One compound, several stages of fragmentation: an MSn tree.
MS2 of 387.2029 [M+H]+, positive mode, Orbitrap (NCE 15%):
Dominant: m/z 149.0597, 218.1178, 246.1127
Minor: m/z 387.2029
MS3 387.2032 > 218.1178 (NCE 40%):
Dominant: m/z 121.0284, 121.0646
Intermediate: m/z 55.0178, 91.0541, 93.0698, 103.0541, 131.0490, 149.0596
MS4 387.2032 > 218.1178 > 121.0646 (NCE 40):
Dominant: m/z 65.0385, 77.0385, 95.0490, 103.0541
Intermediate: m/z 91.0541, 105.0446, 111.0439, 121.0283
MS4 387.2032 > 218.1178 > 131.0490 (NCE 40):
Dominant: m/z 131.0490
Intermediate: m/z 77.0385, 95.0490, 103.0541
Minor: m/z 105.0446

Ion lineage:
C20H27N4O4+ -(C7H11N3O2)-> C13H16NO2+ -(C5H7NO)-> C8H9O+
C20H27N4O4+ -(C7H11N3O2)-> C13H16NO2+ -(C4H9NO)-> C9H7O+
MolecularFormula: C20H26N4O4
Structure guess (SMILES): CCOc1ccccc1C(=O)N1CCCC1C(=O)Nc1cnn(CCOC)c1
